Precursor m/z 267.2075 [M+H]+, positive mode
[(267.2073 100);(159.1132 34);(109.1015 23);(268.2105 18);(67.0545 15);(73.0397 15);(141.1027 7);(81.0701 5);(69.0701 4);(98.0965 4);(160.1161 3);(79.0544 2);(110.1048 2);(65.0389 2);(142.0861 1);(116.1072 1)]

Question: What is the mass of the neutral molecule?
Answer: 266.1994
Question: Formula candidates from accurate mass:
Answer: C12H27FN2O3 (-1.3 ppm), C15H26N2O2 (+3.0 ppm), C10H27ClN6 (+6.2 ppm), C8H23FN8O (+8.8 ppm); 5 CHNOPSFCl formulas within 10 ppm
Question: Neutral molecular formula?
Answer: C15H26N2O2
Question: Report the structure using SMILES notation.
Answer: CC(C)(O)C1CN(C(=O)NC2CCCC3(CC3)C2)C1
Question: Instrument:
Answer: Bruker timsTOF Pro 2
Question: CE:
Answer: stepped 20/40/60 eV
Question: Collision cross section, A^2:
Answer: 164.7
